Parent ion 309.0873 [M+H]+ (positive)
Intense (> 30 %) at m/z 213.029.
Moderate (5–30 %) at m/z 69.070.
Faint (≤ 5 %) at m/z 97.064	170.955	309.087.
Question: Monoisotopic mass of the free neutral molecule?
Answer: 308.0795
Question: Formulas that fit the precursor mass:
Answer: C15H14F2N2OS (+1.7 ppm), C18H8N6 (-3.3 ppm), C8H18ClFN2O7 (+4.4 ppm); 28 CHNOPSFCl formulas within 5 ppm
Question: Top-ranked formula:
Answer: C15H14F2N2OS
Question: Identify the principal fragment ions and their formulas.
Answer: 213.029 C9H7F2N2S+; 69.070 C5H9+
Question: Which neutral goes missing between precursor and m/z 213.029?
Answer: C6H8O
Question: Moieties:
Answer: amide; benzene ring; thiazole; aryl fluoride
Question: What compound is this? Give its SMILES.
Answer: O=C(Nc1nc(-c2ccc(F)cc2F)cs1)C1CCCC1
Question: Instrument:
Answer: Orbitrap ID-X
Question: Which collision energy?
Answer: 30% (normalized)
